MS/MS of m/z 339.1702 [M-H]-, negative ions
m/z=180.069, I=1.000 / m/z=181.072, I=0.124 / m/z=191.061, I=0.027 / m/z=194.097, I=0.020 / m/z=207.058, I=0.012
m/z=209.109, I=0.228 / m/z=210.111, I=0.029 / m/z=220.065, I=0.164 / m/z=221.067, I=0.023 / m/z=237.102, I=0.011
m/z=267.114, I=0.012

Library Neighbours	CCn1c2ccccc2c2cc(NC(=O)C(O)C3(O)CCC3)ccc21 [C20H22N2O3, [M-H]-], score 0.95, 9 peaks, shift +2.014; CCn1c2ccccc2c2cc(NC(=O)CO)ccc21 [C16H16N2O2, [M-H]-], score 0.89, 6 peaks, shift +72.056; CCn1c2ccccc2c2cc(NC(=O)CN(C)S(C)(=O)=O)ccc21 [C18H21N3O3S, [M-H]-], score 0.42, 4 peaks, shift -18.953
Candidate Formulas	C15H24F4N2O2 (+0.3 ppm), C20H27ClF2 (+1.6 ppm), C20H24N2O3 (-3.6 ppm); 39 CHNOPSFCl formulas within 10 ppm
Formula	C20H24N2O3
Smiles	CCn1c2ccccc2c2cc(NC(=O)C(O)C(C)(O)CC)ccc21
Instrument	Bruker timsTOF Pro 2
Collision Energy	40 eV
Ccs	190.1
